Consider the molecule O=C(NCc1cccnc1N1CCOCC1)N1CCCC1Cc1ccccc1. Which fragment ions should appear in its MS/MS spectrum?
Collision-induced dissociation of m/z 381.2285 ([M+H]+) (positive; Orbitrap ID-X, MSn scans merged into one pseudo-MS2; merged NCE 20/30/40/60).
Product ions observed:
abundant, 30-100% at m/z 91.054 [C7H7+]	121.076 [C7H9N2+]	162.128 [C11H16N+]	165.102 [C9H13N2O+]	170.096 [C12H12N+]	177.102 [C10H13N2O+]	188.107 [C12H14NO+]	220.108 [C11H14N3O2+].
less abundant, 5-30% at m/z 51.023 [C4H3+]	65.039 [C5H5+]	70.065 [C4H8N+]	78.034 [C5H4N+]	92.049 [C6H6N+]	96.044 [C5H6NO+]	110.060 [C6H8NO+]	149.071 [C8H9N2O+].
